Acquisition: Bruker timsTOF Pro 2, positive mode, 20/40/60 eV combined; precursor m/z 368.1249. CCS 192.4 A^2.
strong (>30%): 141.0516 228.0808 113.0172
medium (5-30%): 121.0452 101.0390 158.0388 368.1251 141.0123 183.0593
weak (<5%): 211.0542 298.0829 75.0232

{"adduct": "[M+H]+", "neutral_mass": "367.1166", "precursor_ion": "C17H20F2N3O2S+", "fragments": "298.0829 C13H14F2N3OS+, 141.0516 C8H7F2+, 121.0452 C8H6F+, 113.0172 C4H5N2S+, 101.0390 C8H5+", "formula": "C17H19F2N3O2S", "rdbe": "9", "groups": "amide; benzene ring; thiazole; aryl fluoride", "smiles": "CC(C)C(=O)Nc1nc(CC(=O)NC(C)c2ccc(F)cc2F)cs1"}
